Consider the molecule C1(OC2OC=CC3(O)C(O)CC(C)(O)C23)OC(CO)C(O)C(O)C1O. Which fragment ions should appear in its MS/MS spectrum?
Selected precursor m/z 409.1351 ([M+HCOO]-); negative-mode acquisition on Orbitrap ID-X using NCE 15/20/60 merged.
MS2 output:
# BIG PEAKS (>30%)
59.0135; 363.1270
# MID-SIZE PEAKS (5-30%)
44.9979; 71.0135; 99.0085; 179.0560; 183.0660; 201.0764
